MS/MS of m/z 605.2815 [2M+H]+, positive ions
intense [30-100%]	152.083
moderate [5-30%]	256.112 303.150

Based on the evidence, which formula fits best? C15H18N4O3. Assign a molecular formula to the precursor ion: C30H37N8O6+. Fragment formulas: 152.083 C7H10N3O+. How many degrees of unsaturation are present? 9. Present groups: carboxylic acid; urea; benzene ring; pyrazole. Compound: 3-({[(1,3,5-trimethyl-1H-pyrazol-4-yl)carbamoyl]amino}methyl)benzoic acid. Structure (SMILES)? Cc1nn(C)c(C)c1NC(=O)NCc1cccc(C(=O)O)c1. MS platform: Bruker timsTOF Pro 2. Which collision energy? 60 eV. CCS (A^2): 236.4.
